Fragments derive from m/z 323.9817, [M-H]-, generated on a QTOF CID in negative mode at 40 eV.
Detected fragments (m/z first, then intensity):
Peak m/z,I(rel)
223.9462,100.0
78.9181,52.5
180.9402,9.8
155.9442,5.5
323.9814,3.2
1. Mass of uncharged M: 324.9884
2. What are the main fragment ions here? 180.9402 C6H2BrN2-, 155.9442 C5H3BrN-, 78.9181 Br-
3. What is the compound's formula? C12H12BrN3OS
4. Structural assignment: CCc1nc(NC(=O)c2cncc(Br)c2)sc1C
5. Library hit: 5-bromo-N-(4-ethyl-5-methyl-1,3-thiazol-2-yl)pyridine-3-carboxamide
